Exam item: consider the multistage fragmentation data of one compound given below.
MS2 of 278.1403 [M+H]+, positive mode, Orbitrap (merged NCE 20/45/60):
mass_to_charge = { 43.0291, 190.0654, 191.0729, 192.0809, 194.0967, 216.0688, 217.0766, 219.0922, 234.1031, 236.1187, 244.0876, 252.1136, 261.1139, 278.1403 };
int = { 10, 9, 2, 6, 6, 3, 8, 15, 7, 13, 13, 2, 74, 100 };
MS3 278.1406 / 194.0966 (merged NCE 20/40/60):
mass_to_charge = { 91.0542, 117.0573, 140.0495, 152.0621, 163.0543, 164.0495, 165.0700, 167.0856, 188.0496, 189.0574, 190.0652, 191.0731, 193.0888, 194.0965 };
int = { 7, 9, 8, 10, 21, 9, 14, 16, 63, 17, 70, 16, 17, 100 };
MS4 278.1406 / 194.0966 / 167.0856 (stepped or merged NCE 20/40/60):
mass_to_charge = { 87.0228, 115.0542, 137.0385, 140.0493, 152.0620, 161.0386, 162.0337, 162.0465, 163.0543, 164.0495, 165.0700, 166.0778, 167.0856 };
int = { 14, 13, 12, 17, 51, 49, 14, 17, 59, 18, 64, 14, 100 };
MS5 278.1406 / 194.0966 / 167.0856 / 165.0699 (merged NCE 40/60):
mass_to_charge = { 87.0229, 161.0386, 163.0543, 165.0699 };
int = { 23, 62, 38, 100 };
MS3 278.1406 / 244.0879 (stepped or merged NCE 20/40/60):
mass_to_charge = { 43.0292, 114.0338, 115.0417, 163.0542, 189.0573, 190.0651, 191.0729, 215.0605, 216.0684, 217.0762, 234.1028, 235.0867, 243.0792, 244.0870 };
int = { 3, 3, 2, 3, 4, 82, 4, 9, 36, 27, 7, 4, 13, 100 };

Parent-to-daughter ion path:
C16H16N5+, minus C2H4N4 gives C14H12N+, minus CHN gives C13H11+, minus H2 gives C13H9+
C16H16N5+, minus H6N2 gives C16H10N3+
{"formula": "C16H15N5", "name": "dapi", "smiles": "N=C(N)c1ccc(-c2cc3ccc(C(=N)N)cc3[nH]2)cc1"}
